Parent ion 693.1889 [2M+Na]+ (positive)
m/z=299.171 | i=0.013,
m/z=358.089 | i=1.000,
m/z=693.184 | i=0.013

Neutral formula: C14H19F2NO4S
Unsaturation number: 5
Instrument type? Bruker timsTOF Pro 2
Collision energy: 20 eV
CCS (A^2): 248.6
